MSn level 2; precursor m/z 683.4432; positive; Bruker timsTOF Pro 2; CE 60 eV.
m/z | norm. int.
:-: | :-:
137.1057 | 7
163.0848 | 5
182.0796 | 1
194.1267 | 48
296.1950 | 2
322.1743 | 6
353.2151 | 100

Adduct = [2M+Na]+
Formula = C15H30N4O4
Fragments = 322.1743 C14H25N3NaO4+; 194.1267 C8H17N3NaO+; 137.1057 C6H14N2Na+
Smiles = CNC(=O)NCC1CCCCN1C(=O)NC(CCOC)COC
